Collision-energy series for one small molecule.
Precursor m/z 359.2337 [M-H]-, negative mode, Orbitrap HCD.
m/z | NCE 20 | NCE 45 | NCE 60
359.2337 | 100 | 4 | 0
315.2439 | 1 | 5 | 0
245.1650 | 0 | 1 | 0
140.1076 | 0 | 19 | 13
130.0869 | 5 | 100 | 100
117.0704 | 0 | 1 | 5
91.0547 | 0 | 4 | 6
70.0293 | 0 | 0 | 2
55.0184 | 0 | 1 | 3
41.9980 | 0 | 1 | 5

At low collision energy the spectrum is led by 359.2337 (C21H31N2O3-); at high energy, 130.0869 (C6H12NO2-) takes over.
MolecularFormula: C21H32N2O3. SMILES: CCC(C)C(NC(=O)C(C)N1CCC(Cc2ccccc2)CC1)C(=O)O.
